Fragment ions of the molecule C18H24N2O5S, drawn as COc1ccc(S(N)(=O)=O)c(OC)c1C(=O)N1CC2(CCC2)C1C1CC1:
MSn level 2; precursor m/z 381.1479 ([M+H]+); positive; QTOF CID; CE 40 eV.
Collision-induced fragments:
less abundant (5-30%) | 139.0392,123.0441,164.0342
abundant (above 30% of base peak) | 244.0275,167.0341,215.0013,93.0702,79.0545
CCS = 186.8
